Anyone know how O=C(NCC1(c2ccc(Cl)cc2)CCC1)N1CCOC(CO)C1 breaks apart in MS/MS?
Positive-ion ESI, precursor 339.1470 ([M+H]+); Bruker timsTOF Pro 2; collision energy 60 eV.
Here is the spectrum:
tall, above 30% of base peak: m/z 125.0159 [C7H6Cl+]
medium, 5-30%: m/z 129.0699 [C10H9+], 118.0869 [C5H12NO2+], 100.0764 [C5H10NO+], 98.9995, 89.0389 [C7H5+], 88.0758 [C4H10NO+], 74.0603 [C3H8NO+], 70.0651 [C4H8N+]
short, below 5%: m/z 82.0652 [C5H8N+], 70.0293 [C3H4NO+]
CCS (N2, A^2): 170.2
